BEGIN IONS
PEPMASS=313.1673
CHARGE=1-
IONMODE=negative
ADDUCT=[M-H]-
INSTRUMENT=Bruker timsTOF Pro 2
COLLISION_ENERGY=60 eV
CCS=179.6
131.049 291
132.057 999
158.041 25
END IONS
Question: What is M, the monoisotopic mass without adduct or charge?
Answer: 314.1743
Question: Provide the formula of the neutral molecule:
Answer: C17H22N4O2
Question: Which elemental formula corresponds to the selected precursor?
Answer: C17H21N4O2-
Question: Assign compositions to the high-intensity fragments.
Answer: 132.057 C7H6N3-
Question: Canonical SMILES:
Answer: CCCn1c(NC(=O)C2CC(C)CC(=O)N2)nc2ccccc21
